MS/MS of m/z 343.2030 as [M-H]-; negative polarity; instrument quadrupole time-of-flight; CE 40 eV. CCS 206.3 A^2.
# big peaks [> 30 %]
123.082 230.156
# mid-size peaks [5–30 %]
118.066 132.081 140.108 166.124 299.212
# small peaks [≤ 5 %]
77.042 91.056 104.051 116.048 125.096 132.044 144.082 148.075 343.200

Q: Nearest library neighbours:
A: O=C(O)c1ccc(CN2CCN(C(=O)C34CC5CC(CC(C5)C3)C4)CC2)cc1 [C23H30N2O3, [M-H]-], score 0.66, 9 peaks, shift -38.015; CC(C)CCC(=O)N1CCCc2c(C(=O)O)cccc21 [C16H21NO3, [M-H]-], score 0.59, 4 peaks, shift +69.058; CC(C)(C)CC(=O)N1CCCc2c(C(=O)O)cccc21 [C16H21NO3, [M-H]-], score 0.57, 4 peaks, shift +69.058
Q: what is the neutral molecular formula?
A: C20H28N2O3
Q: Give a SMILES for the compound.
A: O=C(O)c1ccc(CN2CCN(C(=O)CC3CCCCC3)CC2)cc1
Q: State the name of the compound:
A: 4-{[4-(2-cyclohexylacetyl)piperazin-1-yl]methyl}benzoic acid
